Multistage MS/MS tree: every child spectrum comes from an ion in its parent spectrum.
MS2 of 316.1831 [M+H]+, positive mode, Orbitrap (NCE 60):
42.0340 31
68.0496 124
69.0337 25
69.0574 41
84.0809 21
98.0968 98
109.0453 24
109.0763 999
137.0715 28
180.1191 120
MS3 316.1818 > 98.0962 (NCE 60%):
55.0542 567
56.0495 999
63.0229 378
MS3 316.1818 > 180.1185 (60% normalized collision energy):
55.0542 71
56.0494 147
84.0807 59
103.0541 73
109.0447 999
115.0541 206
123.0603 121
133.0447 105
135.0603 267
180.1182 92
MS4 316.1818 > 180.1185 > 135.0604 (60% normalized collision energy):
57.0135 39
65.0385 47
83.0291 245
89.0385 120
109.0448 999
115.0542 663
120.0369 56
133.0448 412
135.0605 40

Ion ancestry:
C18H23FN3O+ -(C12H11FN2O)-> C6H12N+
C18H23FN3O+ -(C7H8N2O)-> C11H15FN+ -(C2H7N)-> C9H8F+
Formula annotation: C18H22FN3O
Translate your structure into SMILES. Cc1n[nH]c(C)c1CC(=O)N1CCC(c2ccccc2F)CC1
